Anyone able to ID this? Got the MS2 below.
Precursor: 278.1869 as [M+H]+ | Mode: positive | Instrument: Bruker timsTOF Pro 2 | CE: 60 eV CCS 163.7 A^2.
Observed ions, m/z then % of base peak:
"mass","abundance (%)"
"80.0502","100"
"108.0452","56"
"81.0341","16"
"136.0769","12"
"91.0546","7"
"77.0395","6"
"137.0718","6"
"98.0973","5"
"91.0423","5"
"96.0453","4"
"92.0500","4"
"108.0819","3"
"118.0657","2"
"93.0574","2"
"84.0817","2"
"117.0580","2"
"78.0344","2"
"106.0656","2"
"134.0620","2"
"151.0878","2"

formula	C15H23N3O2
groups	lactam, tertiary amine, pyridine
smiles	CCOc1cccc(CN2CCCNC(=O)C2CC)n1
name	(3S)-4-[(6-ethoxypyridin-2-yl)methyl]-3-ethyl-1,4-diazepan-2-one
